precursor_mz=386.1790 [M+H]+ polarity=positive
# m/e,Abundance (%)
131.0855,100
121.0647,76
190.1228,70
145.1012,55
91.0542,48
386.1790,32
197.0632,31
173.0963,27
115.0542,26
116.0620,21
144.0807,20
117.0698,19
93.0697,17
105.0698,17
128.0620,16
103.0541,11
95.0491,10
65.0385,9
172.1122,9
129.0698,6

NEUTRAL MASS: 385.1712
CANDIDATE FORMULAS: C22H27NO3S (+1.5 ppm), C12H25F2N7O3S (+2.5 ppm), C14H31N3O5S2 (+3.1 ppm), C16H28N5O2PS (+4.1 ppm); 37 CHNOPSFCl formulas within 5 ppm
FORMULA: C22H27NO3S
PRECURSOR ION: C22H28NO3S+
FRAGMENTS: 197.0632 C10H13O2S+, 190.1228 C12H16NO+, 145.1012 C11H13+, 131.0855 C10H11+, 91.0542 C7H7+
GROUPS: amide, sulfone, benzene ring
SMILES: CCS(=O)(=O)c1ccc(C(C)NC(=O)C2(c3cccc(C)c3)CCC2)cc1
INSTRUMENT: Orbitrap ID-X, MSn scans merged into one pseudo-MS2
COLLISION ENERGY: merged NCE 20/30/40/60
